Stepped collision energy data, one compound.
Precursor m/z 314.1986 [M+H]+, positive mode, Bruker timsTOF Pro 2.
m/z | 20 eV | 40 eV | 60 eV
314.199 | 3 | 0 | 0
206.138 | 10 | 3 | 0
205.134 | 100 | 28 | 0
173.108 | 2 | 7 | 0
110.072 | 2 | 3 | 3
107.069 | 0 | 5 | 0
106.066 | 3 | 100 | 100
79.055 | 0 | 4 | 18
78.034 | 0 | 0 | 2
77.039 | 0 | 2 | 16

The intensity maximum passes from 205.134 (C12H17N2O+) at low energy to 106.066 (C7H8N+) at high energy.
FORMULA	C17H23N5O
SMILES	COC1CC(c2nnc3n2CCC3)N(Cc2cccnc2C)C1
